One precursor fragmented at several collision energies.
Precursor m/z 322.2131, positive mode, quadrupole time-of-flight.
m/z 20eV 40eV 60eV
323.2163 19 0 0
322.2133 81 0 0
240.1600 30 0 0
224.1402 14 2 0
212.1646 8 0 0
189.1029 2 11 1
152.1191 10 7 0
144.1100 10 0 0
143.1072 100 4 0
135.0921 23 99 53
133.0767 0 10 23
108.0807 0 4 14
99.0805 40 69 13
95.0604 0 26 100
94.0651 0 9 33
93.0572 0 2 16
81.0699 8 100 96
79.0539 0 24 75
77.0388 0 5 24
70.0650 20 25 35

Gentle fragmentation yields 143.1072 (C8H15O2+) as the main ion, while stronger fragmentation makes 95.0604 (C5H7N2+) the main ion.
What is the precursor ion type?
[M+H]+
Dominant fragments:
240.1600 C13H22NO3+; 224.1402 C11H18N3O2+; 189.1029 C11H13N2O+; 152.1191 C8H14N3+; 143.1072 C8H15O2+; 135.0921 C8H11N2+; 133.0767 C8H9N2+; 108.0807 C7H10N+
Determine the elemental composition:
C17H27N3O3
Enter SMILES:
CC(OCC1CCCCO1)C(=O)N1CCCC1c1cnn(C)c1
Which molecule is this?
1-[2-(1-methyl-1H-pyrazol-4-yl)pyrrolidin-1-yl]-2-[(oxan-2-yl)methoxy]propan-1-one
